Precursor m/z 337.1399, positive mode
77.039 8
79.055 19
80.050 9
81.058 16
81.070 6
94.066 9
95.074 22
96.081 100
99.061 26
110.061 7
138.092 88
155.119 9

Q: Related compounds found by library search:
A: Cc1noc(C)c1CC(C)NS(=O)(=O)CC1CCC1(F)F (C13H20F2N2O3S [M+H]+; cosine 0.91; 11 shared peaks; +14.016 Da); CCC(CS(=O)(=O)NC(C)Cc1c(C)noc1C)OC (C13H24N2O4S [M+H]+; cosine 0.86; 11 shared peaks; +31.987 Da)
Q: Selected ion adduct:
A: [M+H]+
Q: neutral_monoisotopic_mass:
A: 336.1319
Q: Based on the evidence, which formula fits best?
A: C14H22F2N2O3S
Q: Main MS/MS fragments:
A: 138.092 C8H12NO+, 99.061 C6H8F+, 96.081 C6H10N+, 95.074 C6H9N+, 94.066 C6H8N+, 81.058 C5H7N+, 80.050 C5H6N+, 79.055 C6H7+
Q: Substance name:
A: 1-(3,3-difluorocyclopentyl)-N-[1-(3,5-dimethyl-1,2-oxazol-4-yl)propan-2-yl]methanesulfonamide
Q: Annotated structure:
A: Cc1noc(C)c1CC(C)NS(=O)(=O)CC1CCC(F)(F)C1
Q: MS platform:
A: Bruker timsTOF Pro 2
Q: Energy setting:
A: 40 eV
Q: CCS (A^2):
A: 175.4
